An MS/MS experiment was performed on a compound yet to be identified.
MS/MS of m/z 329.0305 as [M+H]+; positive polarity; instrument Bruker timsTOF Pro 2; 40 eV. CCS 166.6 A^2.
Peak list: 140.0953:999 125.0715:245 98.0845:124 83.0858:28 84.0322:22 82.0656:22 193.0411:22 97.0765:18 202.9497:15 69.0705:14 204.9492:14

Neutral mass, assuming [M+H]+: 329.0305 - 1.0073 = 328.0232 Da.
Elemental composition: C13H14BrFN2O2, +2.9 ppm, RDBE 7.
Peak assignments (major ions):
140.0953 C7H12N2O+, loss of C6H3BrFO
98.0845 C5H10N2+, loss of C8H5BrFO2
Pieces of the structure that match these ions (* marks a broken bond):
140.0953 *Cc1nnc(C(C)(C)C)o1
The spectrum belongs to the C13H14BrFN2O2 compound CC(C)(C)c1nnc(COc2ccc(F)cc2Br)o1.
